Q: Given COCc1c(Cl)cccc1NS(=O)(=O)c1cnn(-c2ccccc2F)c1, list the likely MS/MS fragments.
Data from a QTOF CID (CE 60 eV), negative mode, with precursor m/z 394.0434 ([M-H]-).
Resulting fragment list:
Strong [>30%]: 141.0460 [C9H5N2-]; 159.0365. Medium [5-30%]: 95.0307 [C6H4F-]; 161.0515 [C9H6FN2-]. Weak [<5%]: 110.0404; 134.0411; 139.0307 [C9H3N2-]; 140.0375; 235.0677.
Ion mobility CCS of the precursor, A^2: 188.1
